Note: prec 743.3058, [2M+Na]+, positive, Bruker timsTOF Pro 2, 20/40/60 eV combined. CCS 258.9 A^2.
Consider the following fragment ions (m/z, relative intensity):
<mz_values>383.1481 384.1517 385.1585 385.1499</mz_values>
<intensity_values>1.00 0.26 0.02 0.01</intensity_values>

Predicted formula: C21H20N4O2
